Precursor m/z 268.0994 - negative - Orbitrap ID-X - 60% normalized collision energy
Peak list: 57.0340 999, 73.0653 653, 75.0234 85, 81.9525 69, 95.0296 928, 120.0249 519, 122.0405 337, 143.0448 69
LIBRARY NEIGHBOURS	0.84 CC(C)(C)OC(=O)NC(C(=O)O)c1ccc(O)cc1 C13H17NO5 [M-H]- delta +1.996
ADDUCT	[M-H]-
FORMULA	C13H16FNO4
PRECURSOR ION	C13H15FNO4-
FRAGMENTS	122.0405 C7H5FN-; 120.0249 C7H3FN-; 95.0296 C6H4F-; 75.0234 C6H3-; 73.0653 C4H9O-; 57.0340 C3H5O-
SMILES	CC(C)(C)OC(=O)NC(C(=O)O)c1cccc(F)c1
